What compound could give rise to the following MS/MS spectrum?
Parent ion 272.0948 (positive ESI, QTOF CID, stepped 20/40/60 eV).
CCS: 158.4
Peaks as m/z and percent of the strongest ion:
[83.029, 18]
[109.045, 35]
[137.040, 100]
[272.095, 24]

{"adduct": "[M+H]+", "formula": "C13H10FN5O", "name": "2-fluoro-4-methyl-N-{[1,2,4]triazolo[1,5-a]pyrimidin-7-yl}benzamide", "smiles": "Cc1ccc(C(=O)Nc2ccnc3ncnn23)c(F)c1"}
